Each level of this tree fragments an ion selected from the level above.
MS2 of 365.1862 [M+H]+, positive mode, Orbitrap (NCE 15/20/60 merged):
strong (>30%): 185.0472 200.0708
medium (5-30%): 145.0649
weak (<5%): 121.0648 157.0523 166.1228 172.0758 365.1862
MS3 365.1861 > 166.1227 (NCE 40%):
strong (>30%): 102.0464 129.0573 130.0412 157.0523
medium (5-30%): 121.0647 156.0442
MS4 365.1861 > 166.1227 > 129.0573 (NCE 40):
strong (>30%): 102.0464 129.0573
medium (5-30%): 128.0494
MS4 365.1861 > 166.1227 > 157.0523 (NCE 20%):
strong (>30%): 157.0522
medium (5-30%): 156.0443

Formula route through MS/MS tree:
C22H25N2O3+ -(C12H9NO2)-> C10H16NO+ -(CH9O)-> C9H7N+
- What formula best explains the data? C22H24N2O3
- Any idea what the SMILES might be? CCOc1ccccc1CCNC(=O)C=Cc1c[nH]c2c(OC)cccc12
